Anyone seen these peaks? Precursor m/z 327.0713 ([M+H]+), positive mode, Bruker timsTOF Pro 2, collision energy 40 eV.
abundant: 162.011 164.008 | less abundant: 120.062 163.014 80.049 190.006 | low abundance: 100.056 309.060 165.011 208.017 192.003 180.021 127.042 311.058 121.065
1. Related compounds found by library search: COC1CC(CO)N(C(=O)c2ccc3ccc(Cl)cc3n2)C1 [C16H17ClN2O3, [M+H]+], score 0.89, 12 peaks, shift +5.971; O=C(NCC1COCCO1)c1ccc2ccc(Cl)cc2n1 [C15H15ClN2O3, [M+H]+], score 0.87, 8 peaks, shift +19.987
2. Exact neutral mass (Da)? 326.0634
3. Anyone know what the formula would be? C15H13ClF2N2O2
4. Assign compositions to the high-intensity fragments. 309.060 C15H12ClF2N2O+, 162.011 C9H5ClN+, 120.062 C5H8F2N+, 100.056 C5H7FN+
5. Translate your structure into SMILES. C(O)C1CC(F)(F)CN1C(=O)c1ccc2ccc(Cl)cc2n1
